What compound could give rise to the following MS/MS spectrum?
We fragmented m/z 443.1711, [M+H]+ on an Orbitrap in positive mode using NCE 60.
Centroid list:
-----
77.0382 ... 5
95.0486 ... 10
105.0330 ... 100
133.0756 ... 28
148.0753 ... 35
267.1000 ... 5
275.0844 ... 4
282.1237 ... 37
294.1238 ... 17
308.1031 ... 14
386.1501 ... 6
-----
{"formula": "C25H22N4O4", "smiles": "c1ccc(C(=O)NCC(=O)Nc2ccc3nc(C)n(-c4ccc(OC)cc4)c(=O)c3c2)cc1"}
